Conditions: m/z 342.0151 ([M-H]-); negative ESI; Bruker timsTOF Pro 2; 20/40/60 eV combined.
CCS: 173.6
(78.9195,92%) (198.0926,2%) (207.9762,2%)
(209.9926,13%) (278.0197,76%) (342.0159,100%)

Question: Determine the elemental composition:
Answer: C14H15BrFNO3
Question: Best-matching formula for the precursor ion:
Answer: C14H14BrFNO3-
Question: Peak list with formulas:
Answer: 209.9926 C9H9BrN-; 78.9195 Br-
Question: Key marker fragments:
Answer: 78.9195 = bromide
Question: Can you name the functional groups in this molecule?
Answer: carboxylic acid; amide; benzene ring; aryl fluoride; aryl bromide
Question: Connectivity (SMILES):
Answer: O=C(O)C1(C(=O)NCCCc2ccc(Br)cc2F)CC1
